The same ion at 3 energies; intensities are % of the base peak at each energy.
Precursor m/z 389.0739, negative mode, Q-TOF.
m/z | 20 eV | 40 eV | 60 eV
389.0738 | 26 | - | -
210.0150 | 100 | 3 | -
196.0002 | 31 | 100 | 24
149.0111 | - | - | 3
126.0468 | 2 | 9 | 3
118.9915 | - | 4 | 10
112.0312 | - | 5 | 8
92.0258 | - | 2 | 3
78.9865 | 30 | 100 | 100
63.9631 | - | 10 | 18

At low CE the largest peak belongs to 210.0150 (C5H6F2N3O2S-); by high CE, 78.9865 (CH3O2S-) is largest.
ADDUCT: [M-H]-
FRAGMENTS: 210.0150 C5H6F2N3O2S-, 78.9865 CH3O2S-, 63.9631 O2S-
FORMULA: C14H16F2N4O5S
SMILES: COc1ccc(NC(=O)Cn2nc(C(F)F)c(S(C)(=O)=O)n2)cc1OC
NAME: 2-[4-(difluoromethyl)-5-methanesulfonyl-2H-1,2,3-triazol-2-yl]-N-(3,4-dimethoxyphenyl)acetamide
